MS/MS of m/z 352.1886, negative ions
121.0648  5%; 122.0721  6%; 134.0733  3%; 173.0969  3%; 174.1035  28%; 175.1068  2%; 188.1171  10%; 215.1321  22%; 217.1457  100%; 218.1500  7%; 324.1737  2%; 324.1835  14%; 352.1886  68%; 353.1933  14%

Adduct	[M-H]-
Formula	C18H23N7O
Fragments	217.1457 C12H17N4-; 215.1321 C12H15N4-; 174.1035 C10H12N3-; 122.0721 C6H8N3-; 121.0648 C8H9O-
Smiles	O=C(c1cn(C2CC2)nn1)N1CC(c2nc(C3CC3)n[nH]2)C(C2CC2)C1
Instrument	Bruker timsTOF Pro 2
Collision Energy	stepped 20/40/60 eV
Ccs	213.2
